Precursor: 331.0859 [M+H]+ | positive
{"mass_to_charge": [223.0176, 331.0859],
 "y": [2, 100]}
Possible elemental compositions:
C15H14N4O3S (-0.1 ppm), C15H11F5N2O (-1.6 ppm), C10H17F3N4OS2 (-2.9 ppm), C15H12ClFN6 (-3.0 ppm), C10H9F3N8O2 (-4.3 ppm); 39 CHNOPSFCl formulas within 5 ppm
MolecularFormula:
C15H14N4O3S
Annotated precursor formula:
C15H15N4O3S+
Contained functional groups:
amide; pyridine; thiophene; pyrimidine
SMILES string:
O=c1c2cc(C(=O)NCc3cccnc3)sc2n(C)c(=O)n1C
Instrument:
Orbitrap ID-X
CE:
20% (normalized)
